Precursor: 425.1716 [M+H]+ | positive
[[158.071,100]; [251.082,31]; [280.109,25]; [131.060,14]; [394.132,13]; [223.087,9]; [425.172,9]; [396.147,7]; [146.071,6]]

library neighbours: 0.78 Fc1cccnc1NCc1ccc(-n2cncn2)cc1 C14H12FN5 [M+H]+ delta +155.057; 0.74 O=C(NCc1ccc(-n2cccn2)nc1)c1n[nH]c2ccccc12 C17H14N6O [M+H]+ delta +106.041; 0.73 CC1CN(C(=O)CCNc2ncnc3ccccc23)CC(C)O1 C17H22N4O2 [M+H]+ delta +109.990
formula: C24H20N6O2
fragments: 394.132 C23H16N5O2+; 280.109 C16H14N3O2+; 251.082 C15H11N2O2+; 223.087 C14H11N2O+; 158.071 C9H8N3+; 146.071 C8H8N3+
rdbe: 18
smiles: Cc1ccc(-c2cc(C(=O)NCc3nncn3-c3ccccc3)c3c(C)noc3n2)cc1
instrument: Orbitrap ID-X
collision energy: NCE 30%
